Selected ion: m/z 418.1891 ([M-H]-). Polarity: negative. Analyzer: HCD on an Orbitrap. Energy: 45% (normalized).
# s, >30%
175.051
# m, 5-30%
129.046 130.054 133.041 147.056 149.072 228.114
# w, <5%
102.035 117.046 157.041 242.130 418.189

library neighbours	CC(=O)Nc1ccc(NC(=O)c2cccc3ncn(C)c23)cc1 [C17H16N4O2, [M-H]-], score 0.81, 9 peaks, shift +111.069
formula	C23H25N5O3
groups	amide, benzene ring, piperidine, pyrazole
smiles	CC(=O)Nc1ccc(NC(=O)Cn2nc(C(=O)N3CCCCC3)c3ccccc32)cc1
name	N-(4-ACETAMIDOPHENYL)-2-[3-(PIPERIDINE-1-CARBONYL)-1H-INDAZOL-1-YL]ACETAMIDE
